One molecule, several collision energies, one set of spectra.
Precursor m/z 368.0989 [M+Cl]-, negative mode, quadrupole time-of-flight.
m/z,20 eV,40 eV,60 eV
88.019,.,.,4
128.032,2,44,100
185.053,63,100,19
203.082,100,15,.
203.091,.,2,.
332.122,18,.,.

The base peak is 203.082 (C11H11N2O2-) when the collision energy is low and 128.032 (C6H4F2N-) when it is high.
{"fragments": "332.122 C17H16F2N3O2-, 203.082 C11H11N2O2-, 185.053 C8H7F2N2O-, 128.032 C6H4F2N-", "formula": "C17H17F2N3O2", "smiles": "c1(C)ccc(CNC(=O)NCC(=O)Nc2ccc(F)c(F)c2)cc1"}
